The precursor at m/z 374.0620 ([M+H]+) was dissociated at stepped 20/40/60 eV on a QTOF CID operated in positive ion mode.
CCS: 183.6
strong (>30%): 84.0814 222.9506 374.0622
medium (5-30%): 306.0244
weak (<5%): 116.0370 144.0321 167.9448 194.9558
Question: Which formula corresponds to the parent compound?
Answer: C16H16BrN5O
Question: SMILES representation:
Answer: c1nccn1C1CCCN(C(=O)c2c[nH]c3ncc(Br)cc23)C1
